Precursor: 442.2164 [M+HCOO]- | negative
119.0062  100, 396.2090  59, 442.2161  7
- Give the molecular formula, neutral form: C20H29F2N3O3
- MS2 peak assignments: 396.2090 C20H28F2N3O3-; 119.0062 C3HF2N2O-
- SMILES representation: CC(C)(C)OC1CC(CC(=O)NC2(c3noc(C(F)F)n3)CCC2)C12CCC2
- Instrument: Bruker timsTOF Pro 2
- Which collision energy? 20 eV
- CCS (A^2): 205.0
